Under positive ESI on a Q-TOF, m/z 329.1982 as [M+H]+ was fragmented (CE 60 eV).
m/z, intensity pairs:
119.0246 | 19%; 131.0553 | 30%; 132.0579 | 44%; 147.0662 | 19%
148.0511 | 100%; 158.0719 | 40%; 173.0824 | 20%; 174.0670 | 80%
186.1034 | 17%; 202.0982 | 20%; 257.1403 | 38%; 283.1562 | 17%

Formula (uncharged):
C18H24N4O2
Any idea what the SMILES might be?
C1CCC(Cc2nc(-c3ccc(N4CCC(O)CC4)nc3)no2)C1
